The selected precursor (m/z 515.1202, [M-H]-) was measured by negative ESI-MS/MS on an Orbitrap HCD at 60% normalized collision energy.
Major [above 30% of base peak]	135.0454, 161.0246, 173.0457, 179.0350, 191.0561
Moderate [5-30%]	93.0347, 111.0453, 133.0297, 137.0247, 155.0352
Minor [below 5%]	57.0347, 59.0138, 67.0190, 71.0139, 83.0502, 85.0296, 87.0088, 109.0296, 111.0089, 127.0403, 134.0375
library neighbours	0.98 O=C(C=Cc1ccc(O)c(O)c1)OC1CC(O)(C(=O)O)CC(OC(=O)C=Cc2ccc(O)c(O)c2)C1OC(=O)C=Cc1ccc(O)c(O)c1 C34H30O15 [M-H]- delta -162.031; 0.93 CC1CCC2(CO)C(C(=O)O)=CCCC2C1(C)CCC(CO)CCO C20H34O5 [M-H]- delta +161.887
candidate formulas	C25H24O12 (+1.4 ppm), C17H25ClF3N6O5P (+2.0 ppm), C16H30Cl2F4N6S2 (-2.3 ppm), C19H20N10O6S (-2.6 ppm), C34H22ClFO2 (-3.4 ppm); 282 CHNOPSFCl formulas within 5 ppm
formula	C25H24O12
precursor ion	C25H23O12-
fragments	191.0561 C7H11O6-; 173.0457 C7H9O5-; 135.0454 C8H7O2-
class	Alcohols and polyols
np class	Shikimates and Phenylpropanoids; Phenylpropanoids (C6-C3); Cinnamic acids and derivatives
smiles	O=C(C=Cc1ccc(O)c(O)c1)OC1CC(O)(C(=O)O)CC(O)C1OC(=O)C=Cc1ccc(O)c(O)c1
main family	Asteraceae
